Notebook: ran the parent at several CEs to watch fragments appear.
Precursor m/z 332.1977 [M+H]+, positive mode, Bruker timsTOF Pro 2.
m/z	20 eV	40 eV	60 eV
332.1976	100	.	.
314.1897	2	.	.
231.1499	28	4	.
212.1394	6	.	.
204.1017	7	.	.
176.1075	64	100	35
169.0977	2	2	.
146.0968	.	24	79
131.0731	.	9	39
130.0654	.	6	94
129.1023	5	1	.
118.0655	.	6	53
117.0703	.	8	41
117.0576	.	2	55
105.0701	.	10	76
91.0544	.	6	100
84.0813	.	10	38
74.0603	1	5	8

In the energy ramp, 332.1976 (C18H26N3O3+) starts as the base peak and 91.0544 (C7H7+) ends as it.
Fragments: 231.1499 C14H19N2O+; 176.1075 C11H14NO+; 146.0968 C10H12N+; 131.0731 C9H9N+; 130.0654 C9H8N+; 118.0655 C8H8N+; 117.0703 C9H9+; 117.0576 C8H7N+
Formula: C18H25N3O3
Smiles: O=C(CN1CCOC(c2ccccc2)C1)NC1CCCCNC1=O
